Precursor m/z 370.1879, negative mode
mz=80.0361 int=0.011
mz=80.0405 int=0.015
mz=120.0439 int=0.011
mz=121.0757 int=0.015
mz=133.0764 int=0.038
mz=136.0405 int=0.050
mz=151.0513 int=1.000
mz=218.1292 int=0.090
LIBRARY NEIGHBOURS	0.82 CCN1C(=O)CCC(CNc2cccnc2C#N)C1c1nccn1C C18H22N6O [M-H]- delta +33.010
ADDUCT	[M-H]-
FORMULA	C19H25N5O3
FRAGMENTS	218.1292 C12H16N3O-, 151.0513 C7H7N2O2-, 136.0405 C7H6NO2-, 133.0764 C8H9N2-
SMILES	Cc1cc(NCC2CCn3ncc(C(=O)NC(C)C)c3C2)ccc1[N+](=O)[O-]
INSTRUMENT	Bruker timsTOF Pro 2
COLLISION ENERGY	40 eV
CCS	195.1
